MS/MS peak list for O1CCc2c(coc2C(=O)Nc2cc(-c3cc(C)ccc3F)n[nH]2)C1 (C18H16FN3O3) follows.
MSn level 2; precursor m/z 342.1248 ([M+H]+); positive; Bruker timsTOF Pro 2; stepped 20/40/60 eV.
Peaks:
342.1257 : 100 C18H17FN3O3+ | 218.0731 : 72 C11H9FN3O+ | 324.1149 : 31 C18H15FN3O2+ | 95.0498 : 13 | 121.0293 : 10 | 266.1088 : 7 C16H13FN3+ | 183.0436 : 7 | 151.0397 : 7 C8H7O3+ | 155.0562 : 6 C7H9NO3+ | 150.0719 : 5 | 135.0532 : 4 | 171.0580 : 4.
CCS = 183.0
